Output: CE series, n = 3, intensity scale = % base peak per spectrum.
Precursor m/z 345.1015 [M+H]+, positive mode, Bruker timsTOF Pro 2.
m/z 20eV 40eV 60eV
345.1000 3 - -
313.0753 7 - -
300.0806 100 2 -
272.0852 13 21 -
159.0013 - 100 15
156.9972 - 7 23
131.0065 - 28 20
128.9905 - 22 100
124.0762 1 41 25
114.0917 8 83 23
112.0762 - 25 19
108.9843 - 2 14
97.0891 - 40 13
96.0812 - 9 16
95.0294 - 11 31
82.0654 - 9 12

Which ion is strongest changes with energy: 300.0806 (C14H16ClFNO3+) at the low end, 128.9905 (C6H3ClF+) at the high end.
Question: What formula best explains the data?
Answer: C15H18ClFN2O4
Question: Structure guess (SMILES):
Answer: C1CCC(COC)(C(N)=O)N1C(=O)COc1ccc(Cl)c(F)c1
